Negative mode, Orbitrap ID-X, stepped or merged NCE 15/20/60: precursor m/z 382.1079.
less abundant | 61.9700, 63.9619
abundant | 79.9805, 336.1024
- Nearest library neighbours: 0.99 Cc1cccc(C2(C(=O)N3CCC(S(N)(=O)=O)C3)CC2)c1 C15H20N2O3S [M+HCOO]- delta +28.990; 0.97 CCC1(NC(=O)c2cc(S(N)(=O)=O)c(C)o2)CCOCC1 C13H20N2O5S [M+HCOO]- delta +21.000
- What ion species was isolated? [M+HCOO]-
- Formula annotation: C15H19N3O4S
- Substructures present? amide; sulfonamide; benzene ring; pyrrolidine
- Assigned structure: NS(=O)(=O)C1CCN(C(=O)c2ccc(C(=O)NC3CC3)cc2)C1
